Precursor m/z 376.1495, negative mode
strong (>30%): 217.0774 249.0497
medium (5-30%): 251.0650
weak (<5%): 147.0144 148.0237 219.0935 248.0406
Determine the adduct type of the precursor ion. [M-H]-. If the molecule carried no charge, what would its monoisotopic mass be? 377.1562. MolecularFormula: C22H23N3OS. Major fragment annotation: 251.0650 C15H11N2S-, 249.0497 C15H9N2S-, 217.0774 C15H9N2-. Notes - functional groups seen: amide; thioether; benzene ring; pyrrolidine; imidazole. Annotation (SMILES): CC(Sc1nc(-c2ccccc2)c(-c2ccccc2)[nH]1)C(=O)N1CCCC1. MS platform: Bruker timsTOF Pro 2. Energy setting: 60 eV. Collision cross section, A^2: 197.0.
